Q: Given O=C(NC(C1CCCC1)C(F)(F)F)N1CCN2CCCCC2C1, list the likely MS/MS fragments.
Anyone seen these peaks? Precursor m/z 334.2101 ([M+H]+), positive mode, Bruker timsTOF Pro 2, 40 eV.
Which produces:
m/z | norm. int.
---: | ---:
141.140 | 100
139.124 | 11
98.098 | 7
Collision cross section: 177.1
